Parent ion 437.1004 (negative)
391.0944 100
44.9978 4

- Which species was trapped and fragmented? [M+HCOO]-
- Which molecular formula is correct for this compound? C16H19F3N2O4S
- What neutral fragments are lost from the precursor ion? CH2O2 (formic acid from the adduct) to 391.0944
- Compound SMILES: O=C(NCc1ccc(OCC(F)(F)F)nc1)C1CC12CCS(=O)(=O)CC2
- MS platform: Orbitrap ID-X
- CE: NCE 20
